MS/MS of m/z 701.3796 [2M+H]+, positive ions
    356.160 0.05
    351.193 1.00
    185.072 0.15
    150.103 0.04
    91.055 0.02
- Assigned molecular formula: C19H22N6O
- Assign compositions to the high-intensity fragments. 351.193 C19H23N6O+, 185.072 C11H9N2O+, 150.103 C8H12N3+
- Which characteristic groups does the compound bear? amide; benzene ring; pyrazole
- SMILES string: O=C(NCc1nnc2n1CCCCC2)c1cnn(Cc2ccccc2)c1
- Which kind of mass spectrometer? Bruker timsTOF Pro 2
- CE: 20/40/60 eV combined
- CCS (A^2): 253.9
